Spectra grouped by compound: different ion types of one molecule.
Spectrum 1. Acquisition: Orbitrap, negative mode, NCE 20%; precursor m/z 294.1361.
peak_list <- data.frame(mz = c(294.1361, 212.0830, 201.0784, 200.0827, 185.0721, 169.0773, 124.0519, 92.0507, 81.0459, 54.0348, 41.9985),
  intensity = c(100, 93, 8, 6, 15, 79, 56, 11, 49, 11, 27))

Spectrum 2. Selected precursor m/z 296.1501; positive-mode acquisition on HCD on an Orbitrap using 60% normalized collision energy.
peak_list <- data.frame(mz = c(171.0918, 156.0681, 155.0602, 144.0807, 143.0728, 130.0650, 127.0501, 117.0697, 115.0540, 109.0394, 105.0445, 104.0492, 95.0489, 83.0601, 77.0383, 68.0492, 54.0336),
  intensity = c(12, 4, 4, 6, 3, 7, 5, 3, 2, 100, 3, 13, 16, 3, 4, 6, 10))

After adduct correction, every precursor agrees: 295.1434 from 294.1361 as [M-H]-, 295.1428 from 296.1501 as [M+H]+.
{"formula": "C16H17N5O", "fragments": "from the [M-H]- precursor, 212.0830 C12H10N3O-, 169.0773 C11H9N2-, 124.0519 C5H6N3O-, 81.0459 C4H5N2-, 41.9985 CNO-", "smiles": "Cn1nccc1C(=O)NCCc1cnn(-c2ccccc2)c1"}
